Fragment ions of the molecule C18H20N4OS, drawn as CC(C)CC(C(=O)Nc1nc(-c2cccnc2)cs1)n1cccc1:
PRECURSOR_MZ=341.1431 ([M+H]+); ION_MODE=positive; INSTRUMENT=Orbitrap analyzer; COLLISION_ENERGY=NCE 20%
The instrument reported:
Short (<5%):
178.0434 [C8H8N3S+]	80.0493 [C5H6N+]
Medium (5-30%):
246.1058 [C13H16N3S+]	136.1120 [C9H14N+]
Tall (>30%):
341.1426 [C18H21N4OS+]
